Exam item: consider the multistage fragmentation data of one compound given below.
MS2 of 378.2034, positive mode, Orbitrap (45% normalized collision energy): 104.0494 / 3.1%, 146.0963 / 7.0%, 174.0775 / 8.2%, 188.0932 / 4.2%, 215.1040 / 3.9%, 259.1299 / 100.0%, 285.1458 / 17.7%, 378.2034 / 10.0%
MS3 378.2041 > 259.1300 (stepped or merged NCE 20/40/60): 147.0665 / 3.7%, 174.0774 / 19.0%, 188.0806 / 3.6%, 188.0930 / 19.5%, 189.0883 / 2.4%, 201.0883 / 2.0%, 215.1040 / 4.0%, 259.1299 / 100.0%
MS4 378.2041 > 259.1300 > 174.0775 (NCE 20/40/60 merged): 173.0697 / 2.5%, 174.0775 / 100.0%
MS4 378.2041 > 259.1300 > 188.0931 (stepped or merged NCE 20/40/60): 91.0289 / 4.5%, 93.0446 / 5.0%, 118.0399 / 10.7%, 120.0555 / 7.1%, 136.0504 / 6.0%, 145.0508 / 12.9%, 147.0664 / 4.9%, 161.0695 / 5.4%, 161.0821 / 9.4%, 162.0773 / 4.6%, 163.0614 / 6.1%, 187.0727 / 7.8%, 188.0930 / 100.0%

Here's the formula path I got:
C20H24N7O+ -(C8H9N)-> C12H15N6O+ -(C4H7NO)-> C8H8N5+
C20H24N7O+ -(C8H9N)-> C12H15N6O+ -(C3H5NO)-> C9H10N5+
ADDUCT	[M+H]+
FORMULA	C20H23N7O
SMILES	c1ccc(N2CCN(c3nc(N4CCOCC4)c4nccnc4n3)CC2)cc1
NAME	4-[2-(4-phenylpiperazinyl)pteridin-4-yl]morpholine
